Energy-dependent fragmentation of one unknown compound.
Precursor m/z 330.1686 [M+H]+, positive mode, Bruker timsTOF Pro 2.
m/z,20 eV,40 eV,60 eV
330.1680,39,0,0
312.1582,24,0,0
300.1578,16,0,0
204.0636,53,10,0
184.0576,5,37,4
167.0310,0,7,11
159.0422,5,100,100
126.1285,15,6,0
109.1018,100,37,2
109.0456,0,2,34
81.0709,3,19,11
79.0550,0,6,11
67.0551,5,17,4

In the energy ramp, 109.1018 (C8H13+) starts as the base peak and 159.0422 (C8H6F3+) ends as it.
1. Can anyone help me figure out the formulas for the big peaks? 312.1582 C17H21F3NO+; 300.1578 C16H21F3NO+; 204.0636 C9H9F3NO+; 159.0422 C8H6F3+; 126.1285 C8H16N+; 109.1018 C8H13+; 81.0709 C6H9+; 67.0551 C5H7+
2. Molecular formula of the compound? C17H22F3NO2
3. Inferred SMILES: C(CC1CCOC(C)C1)NC(=O)Cc1cccc(C(F)(F)F)c1
